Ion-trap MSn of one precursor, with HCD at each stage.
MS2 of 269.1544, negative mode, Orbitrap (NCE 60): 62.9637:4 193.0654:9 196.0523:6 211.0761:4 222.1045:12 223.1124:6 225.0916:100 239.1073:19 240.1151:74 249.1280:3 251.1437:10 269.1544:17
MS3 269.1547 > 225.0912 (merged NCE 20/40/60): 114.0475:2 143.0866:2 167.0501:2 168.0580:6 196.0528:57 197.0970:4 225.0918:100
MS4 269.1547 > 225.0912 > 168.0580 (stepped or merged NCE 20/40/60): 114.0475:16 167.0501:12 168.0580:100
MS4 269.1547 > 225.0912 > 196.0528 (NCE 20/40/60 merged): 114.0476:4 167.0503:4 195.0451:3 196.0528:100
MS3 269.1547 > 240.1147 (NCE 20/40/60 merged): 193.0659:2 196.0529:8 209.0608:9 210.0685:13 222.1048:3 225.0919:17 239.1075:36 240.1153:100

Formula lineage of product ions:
C18H21O2- -(C3H8)-> C15H13O2- -(C3H5O)-> C12H8O-
C18H21O2- -(C3H8)-> C15H13O2- -(C2H5)-> C13H8O2-
C18H21O2- -(C2H5)-> C16H16O2-
Adduct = [M-H]-
Formula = C18H22O2
Class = Benzenoids > Benzene and substituted derivatives
Smiles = CCCc1ccc(O)c(-c2cc(CCC)ccc2O)c1
Name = Tetrahydromagnolol
